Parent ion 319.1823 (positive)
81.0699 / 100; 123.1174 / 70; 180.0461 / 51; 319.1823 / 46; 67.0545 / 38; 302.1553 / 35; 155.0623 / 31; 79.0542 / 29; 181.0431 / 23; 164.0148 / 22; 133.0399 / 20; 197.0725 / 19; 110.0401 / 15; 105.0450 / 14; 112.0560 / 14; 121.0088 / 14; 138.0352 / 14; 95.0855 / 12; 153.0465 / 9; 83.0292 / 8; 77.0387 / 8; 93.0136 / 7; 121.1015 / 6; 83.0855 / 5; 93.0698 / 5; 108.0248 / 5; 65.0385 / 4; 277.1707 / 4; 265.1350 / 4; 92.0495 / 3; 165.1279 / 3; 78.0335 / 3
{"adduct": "[M+H]+", "candidate_formulas": "C18H23FN2O2 (+2.1 ppm), C8H21F3N8O2 (+3.4 ppm), C11H20F2N8O (+6.9 ppm), C15H27FN2O2S (-8.5 ppm), C13H21F3N6 (-9.3 ppm); 24 CHNOPSFCl formulas within 10 ppm", "formula": "C18H23FN2O2", "fragments": "302.1553 C18H21FNO2+; 180.0461 C9H7FNO2+; 123.1174 C9H15+; 81.0699 C6H9+; 67.0545 C5H7+", "rdbe": "8", "smiles": "NC(=O)c1cc(NC(=O)CC(C2CCC2)C2CCC2)ccc1F", "name": "5-(3,3-dicyclobutylpropanamido)-2-fluorobenzamide", "instrument": "Bruker timsTOF Pro 2", "collision_energy": "stepped 20/40/60 eV", "ccs": "182.4"}
